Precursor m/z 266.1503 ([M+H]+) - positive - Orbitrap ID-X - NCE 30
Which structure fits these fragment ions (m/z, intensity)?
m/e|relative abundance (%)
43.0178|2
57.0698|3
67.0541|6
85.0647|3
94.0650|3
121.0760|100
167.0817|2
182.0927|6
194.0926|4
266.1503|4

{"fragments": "194.0926 C9H12N3O2+; 182.0927 C8H12N3O2+; 121.0760 C7H9N2+; 67.0541 C5H7+; 57.0698 C4H9+", "diagnostic_ions": "57.0698 = butyl cation", "formula": "C13H19N3O3", "smiles": "C1CCC(C(=O)NOC2CCOCC2)n2nccc21"}
